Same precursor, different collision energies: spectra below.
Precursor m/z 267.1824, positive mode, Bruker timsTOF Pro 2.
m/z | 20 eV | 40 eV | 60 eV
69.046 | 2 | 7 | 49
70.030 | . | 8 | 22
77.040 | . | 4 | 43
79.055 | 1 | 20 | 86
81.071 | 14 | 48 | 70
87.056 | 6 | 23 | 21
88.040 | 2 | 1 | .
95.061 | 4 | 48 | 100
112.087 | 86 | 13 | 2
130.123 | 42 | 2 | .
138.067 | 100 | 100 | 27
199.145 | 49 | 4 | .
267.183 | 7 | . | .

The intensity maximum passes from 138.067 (C6H8N3O+) at low energy to 95.061 (C5H7N2+) at high energy.
{"adduct": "[M+H]+", "fragments": "199.145 C10H19N2O2+; 138.067 C6H8N3O+; 130.123 C7H16NO+; 112.087 C5H10N3+; 95.061 C5H7N2+; 87.056 C3H7N2O+; 81.071 C6H9+; 79.055 C6H7+", "formula": "C13H22N4O2", "smiles": "COCC1(CNC(=O)NCCn2cccn2)CCC1"}
